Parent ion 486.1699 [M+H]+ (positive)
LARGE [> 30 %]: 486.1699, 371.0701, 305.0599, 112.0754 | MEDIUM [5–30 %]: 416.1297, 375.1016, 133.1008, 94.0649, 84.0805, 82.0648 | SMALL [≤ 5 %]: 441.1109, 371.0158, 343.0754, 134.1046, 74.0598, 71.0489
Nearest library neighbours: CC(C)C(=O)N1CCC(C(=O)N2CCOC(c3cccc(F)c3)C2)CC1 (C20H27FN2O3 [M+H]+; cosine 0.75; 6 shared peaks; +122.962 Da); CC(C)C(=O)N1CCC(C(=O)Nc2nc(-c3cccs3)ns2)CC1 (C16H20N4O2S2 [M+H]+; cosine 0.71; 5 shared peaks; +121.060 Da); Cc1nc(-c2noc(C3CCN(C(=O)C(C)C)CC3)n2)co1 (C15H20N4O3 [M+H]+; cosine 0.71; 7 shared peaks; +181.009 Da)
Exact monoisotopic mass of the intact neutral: 485.1630
Possible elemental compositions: C24H25ClFN5O3 (-0.8 ppm), C18H28N7O5PS (+3.3 ppm), C18H35ClF3NO4S2 (-4.5 ppm); 157 CHNOPSFCl formulas within 5 ppm
Elemental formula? C24H25ClFN5O3
Which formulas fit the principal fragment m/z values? 416.1297 C20H20ClFN5O2+; 375.1016 C18H17ClFN4O2+; 371.0701 C18H13ClFN4O2+; 305.0599 C14H11ClFN4O+; 112.0754 C6H10NO+; 94.0649 C6H8N+; 84.0805 C5H10N+; 82.0648 C5H8N+
How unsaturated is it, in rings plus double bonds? 14
Identify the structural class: Organoheterocyclic compounds > Diazanaphthalenes > Benzodiazines
Molecular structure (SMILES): CN(C)CC=CC(=O)Nc1cc2c(Nc3ccc(F)c(Cl)c3)ncnc2cc1OC1CCOC1
What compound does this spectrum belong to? Afatinib
MS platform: Orbitrap ID-X
CE: NCE 30%
